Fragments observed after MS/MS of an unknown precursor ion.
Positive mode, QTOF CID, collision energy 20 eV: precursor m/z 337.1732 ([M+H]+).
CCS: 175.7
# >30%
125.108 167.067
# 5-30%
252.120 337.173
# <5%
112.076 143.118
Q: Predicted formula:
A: C18H22F2N2O2
Q: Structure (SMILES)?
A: C1CCC1(C(=O)N(C)CCN1CCCC1=O)c1ccc(F)cc1F
